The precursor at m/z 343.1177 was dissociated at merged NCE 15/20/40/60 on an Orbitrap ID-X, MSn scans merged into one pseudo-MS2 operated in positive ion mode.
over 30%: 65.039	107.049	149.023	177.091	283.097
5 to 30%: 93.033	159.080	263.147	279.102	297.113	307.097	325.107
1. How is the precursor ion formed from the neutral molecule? [M+H]+
2. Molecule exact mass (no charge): 342.1103
3. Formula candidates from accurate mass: C19H18O6 (+0.2 ppm), C12H24ClN2O5P (-2.1 ppm), C8H11F5N10 (+4.7 ppm); 42 CHNOPSFCl formulas within 5 ppm
4. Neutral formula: C19H18O6
